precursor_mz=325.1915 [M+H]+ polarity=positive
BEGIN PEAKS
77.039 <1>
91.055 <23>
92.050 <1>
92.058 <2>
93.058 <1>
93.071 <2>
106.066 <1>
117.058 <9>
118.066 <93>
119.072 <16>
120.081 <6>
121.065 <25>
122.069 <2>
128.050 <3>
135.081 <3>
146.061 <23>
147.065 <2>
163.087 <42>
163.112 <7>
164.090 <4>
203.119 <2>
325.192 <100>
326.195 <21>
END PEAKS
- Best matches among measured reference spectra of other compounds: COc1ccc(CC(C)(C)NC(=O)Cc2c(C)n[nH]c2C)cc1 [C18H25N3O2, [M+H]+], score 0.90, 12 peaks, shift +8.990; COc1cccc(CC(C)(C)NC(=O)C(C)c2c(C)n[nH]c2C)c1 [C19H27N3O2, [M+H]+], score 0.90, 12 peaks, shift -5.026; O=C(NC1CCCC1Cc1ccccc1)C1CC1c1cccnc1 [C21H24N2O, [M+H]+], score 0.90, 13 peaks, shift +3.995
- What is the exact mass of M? 324.1838
- Formulas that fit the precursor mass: C20H24N2O2 (+1.4 ppm), C15H27F3N2S (-1.5 ppm), C10H22F2N8O2 (+2.6 ppm); 27 CHNOPSFCl formulas within 10 ppm
- Formula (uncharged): C20H24N2O2
- What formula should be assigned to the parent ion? C20H25N2O2+
- Formula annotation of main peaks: 163.112 C11H15O+, 163.087 C9H11N2O+, 146.061 C9H8NO+, 121.065 C8H9O+, 120.081 C8H10N+, 118.066 C8H8N+, 117.058 C8H7N+, 91.055 C7H7+
- Identify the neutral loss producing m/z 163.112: C9H10N2O
- Identify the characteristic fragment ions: 91.055 = benzyl/tropylium
- Best-matching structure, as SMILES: COc1ccccc1CC(C)(C)NC(=O)C1CC1c1cccnc1
- MS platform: Bruker timsTOF Pro 2
- Collision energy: 20/40/60 eV combined
- CCS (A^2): 189.6
